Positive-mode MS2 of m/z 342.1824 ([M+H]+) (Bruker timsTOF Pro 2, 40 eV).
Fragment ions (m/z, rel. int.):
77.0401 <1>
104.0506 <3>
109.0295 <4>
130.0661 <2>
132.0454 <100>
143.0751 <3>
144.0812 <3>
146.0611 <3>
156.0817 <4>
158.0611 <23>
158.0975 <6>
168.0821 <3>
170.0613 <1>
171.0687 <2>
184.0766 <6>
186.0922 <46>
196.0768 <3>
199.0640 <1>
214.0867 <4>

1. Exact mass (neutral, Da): 341.1739
2. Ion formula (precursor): C19H24N3O3+
3. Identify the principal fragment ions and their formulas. 214.0867 C13H12NO2+, 186.0922 C12H12NO+, 184.0766 C12H10NO+, 158.0975 C11H12N+, 158.0611 C10H8NO+, 156.0817 C11H10N+, 132.0454 C8H6NO+, 109.0295 C6H5O2+
4. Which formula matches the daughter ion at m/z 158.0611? C10H8NO+
5. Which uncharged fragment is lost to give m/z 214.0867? C6H12N2O
6. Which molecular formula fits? C19H23N3O3
7. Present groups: amide; tertiary amine; benzene ring; piperazine; furan
8. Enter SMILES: c1cc(CN2CCN(C(C)=O)CC2)cc(NC(=O)c2occc2C)c1
